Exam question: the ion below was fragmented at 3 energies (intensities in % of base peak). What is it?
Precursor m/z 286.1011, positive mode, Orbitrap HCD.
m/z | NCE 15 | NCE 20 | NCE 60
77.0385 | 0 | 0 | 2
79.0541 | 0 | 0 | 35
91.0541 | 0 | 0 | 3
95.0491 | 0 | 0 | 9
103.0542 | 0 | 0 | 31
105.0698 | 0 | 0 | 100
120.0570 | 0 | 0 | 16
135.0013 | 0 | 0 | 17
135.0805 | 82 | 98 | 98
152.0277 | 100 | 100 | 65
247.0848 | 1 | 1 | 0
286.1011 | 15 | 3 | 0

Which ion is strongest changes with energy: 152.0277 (C6H6N3S+) at the low end, 105.0698 (C8H9+) at the high end.
adduct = [M+H]+
fragments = 152.0277 C6H6N3S+; 135.0805 C9H11O+; 135.0013 C6H3N2S+; 120.0570 C8H8O+; 105.0698 C8H9+; 103.0542 C8H7+; 79.0541 C6H7+
formula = C15H15N3OS
smiles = c1nc(NC(C)c2ccc(OC)cc2)c2ccsc2n1
